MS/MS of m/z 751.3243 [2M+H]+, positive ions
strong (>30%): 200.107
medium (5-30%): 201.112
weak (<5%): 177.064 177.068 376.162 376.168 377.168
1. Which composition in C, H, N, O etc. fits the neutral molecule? C22H21N3O3
2. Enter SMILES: CC(C)(C)c1ccc2cc(C(=O)OCc3cc(=O)n4ccccc4n3)[nH]c2c1
3. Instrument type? Bruker timsTOF Pro 2
4. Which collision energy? 60 eV
5. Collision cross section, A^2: 264.2
